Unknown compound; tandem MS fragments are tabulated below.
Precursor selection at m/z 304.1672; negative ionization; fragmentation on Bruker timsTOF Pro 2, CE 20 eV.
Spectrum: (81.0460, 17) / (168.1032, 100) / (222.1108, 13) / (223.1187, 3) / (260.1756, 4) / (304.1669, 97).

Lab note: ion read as [M-H]-, so M = 304.1672 + 1.0073 = 305.1745 Da.
15 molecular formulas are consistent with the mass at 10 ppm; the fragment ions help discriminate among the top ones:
C16H23N3O3 +1.8 ppm, 100%
C11H24ClN7O +4.6 ppm, 97%
C10H24N7O2P +5.1 ppm, 100%
C9H20FN9O2 +6.8 ppm, 100%
Coverage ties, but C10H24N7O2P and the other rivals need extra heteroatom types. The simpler C16H23N3O3 is right (+1.8 ppm; RDBE 7).
With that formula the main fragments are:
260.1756 C15H22N3O-, loss of carbon dioxide (CO2)
223.1187 C12H17NO3-, loss of C4H5N2
222.1108 C12H16NO3-, loss of C4H6N2
168.1032 C9H14NO2-, loss of C7H8N2O
81.0460 C4H5N2-, loss of C12H17NO3
All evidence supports C16H23N3O3 with the connectivity Cc1cnn(CCC(=O)N2CCC(C(=O)O)C3CCCC32)c1.
